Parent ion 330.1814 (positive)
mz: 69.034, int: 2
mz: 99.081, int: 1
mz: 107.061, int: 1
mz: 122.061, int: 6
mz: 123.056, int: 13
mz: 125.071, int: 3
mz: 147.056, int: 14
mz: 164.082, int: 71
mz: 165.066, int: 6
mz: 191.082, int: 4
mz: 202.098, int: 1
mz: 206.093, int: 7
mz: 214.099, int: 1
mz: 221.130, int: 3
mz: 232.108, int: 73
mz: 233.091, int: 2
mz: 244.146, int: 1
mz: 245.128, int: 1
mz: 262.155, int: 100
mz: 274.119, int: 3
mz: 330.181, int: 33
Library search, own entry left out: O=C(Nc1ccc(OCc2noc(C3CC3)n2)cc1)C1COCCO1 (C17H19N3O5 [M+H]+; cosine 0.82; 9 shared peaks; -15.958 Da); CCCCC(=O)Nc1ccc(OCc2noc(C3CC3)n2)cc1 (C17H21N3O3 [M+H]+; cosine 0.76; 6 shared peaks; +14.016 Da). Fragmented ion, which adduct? [M+H]+. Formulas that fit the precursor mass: C18H23N3O3 (+0.6 ppm), C12H24N7O2P (+3.7 ppm), C15H30ClF2NS (-4.3 ppm), C10H28ClN7OS (-7.1 ppm); 35 CHNOPSFCl formulas within 10 ppm. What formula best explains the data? C18H23N3O3. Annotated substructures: amide; benzene ring. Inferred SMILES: N(C(=O)CC(C)(C)C)c1ccc(OCc2noc(C3CC3)n2)cc1. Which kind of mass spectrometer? Bruker timsTOF Pro 2. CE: 20 eV. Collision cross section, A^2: 190.6.
